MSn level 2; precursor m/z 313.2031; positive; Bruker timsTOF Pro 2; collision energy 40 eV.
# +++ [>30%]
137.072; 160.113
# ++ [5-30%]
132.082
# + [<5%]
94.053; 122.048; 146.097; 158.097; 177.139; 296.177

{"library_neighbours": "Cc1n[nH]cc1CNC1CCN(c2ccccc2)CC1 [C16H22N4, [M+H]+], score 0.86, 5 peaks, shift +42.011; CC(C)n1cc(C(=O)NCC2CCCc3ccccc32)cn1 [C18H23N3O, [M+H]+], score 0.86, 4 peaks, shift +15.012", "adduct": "[M+H]+", "neutral_mass": "312.1950", "candidate_formulas": "C18H24N4O (+2.6 ppm), C8H22F2N10O (+3.9 ppm), C12H26F2N4O3 (-4.7 ppm), C12H29ClN4O3 (+9.6 ppm); 19 CHNOPSFCl formulas within 10 ppm", "formula": "C18H24N4O", "precursor_ion": "C18H25N4O+", "rdbe": "9", "smiles": "CC(C)c1cc(C(=O)N2CCCc3cc(CCN)ccc32)n[nH]1"}
